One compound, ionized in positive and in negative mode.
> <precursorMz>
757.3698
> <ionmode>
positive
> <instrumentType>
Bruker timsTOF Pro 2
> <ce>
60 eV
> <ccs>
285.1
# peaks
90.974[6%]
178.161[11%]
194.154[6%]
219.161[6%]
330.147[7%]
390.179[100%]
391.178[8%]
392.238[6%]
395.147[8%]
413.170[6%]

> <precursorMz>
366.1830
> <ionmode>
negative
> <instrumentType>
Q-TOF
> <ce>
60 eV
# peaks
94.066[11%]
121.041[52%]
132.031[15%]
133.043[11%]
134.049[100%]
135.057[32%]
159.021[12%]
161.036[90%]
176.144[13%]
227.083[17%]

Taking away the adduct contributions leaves 367.1903 from 757.3698 as [2M+Na]+, 367.1903 from 366.1830 as [M-H]-.
1. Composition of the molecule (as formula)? C21H25N3O3
2. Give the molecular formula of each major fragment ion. from the [2M+Na]+ precursor, 390.179 C21H25N3NaO3+; 330.147 C20H21NNaO2+; 178.161 C12H20N+
3. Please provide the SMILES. Cc1cc(C(=O)Nc2ccc3c(c2)NC(=O)CO3)c(C)n1C1CCCCC1
4. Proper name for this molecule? 1-cyclohexyl-2,5-dimethyl-N-(3-oxo-3,4-dihydro-2H-1,4-benzoxazin-6-yl)-1H-pyrrole-3-carboxamide
